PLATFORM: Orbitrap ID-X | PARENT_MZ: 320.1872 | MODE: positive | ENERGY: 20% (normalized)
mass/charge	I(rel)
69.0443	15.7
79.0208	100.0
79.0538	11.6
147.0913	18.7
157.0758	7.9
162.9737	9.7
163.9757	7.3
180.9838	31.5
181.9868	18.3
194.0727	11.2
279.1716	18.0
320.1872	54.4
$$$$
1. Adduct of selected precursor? [M+H-H2O]+
2. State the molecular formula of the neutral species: C19H23N5O
3. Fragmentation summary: 157.0758 C10H9N2+; 147.0913 C9H11N2+; 79.0538 C6H7+; 69.0443 C3H5N2+
4. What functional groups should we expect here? alcohol; secondary amine; benzene ring; pyrazole
5. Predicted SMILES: OC1CC(Cn2cccn2)CC1NCc1ccnn1-c1ccccc1
